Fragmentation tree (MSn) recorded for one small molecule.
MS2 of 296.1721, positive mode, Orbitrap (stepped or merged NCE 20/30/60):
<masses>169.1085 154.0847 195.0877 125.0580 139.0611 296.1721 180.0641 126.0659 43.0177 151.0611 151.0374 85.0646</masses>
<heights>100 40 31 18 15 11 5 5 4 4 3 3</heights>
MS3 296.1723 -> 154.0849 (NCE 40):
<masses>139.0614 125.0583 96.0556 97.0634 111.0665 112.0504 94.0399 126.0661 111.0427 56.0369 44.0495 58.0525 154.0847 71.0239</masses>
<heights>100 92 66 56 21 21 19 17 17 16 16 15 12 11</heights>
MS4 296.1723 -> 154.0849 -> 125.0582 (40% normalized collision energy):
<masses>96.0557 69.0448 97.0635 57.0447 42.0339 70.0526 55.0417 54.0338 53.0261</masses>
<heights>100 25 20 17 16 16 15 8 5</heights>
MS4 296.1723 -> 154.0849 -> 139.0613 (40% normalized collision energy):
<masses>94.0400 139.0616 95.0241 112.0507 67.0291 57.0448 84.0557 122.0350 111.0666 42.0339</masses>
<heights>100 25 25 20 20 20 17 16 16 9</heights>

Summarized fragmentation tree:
C13H22N5O3+ -(C7H12NO2)-> C6H10N4O+ -(CH3N)-> C5H7N3O+
C13H22N5O3+ -(C7H12NO2)-> C6H10N4O+ -(CH3)-> C5H7N4O+
adduct	[M+H]+
formula	C13H21N5O3
smiles	COc1ncnc(N(C)C)c1NC(=O)NC1(C)CCOC1
